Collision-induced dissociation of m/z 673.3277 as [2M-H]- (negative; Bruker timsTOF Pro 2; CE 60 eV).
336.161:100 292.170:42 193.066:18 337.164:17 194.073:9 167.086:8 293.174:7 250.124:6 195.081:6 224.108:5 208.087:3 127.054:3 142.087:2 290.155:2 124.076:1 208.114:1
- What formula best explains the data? C21H23NO3
- What's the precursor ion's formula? C42H45N2O6-
- Label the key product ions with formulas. 336.161 C21H22NO3-; 292.170 C20H22NO-; 194.073 C14H10O-; 193.066 C14H9O-; 167.086 C13H11-
- Structure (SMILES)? CC1CN(C(=O)C2CC2c2ccc3ccccc3c2)CC1CC(=O)O
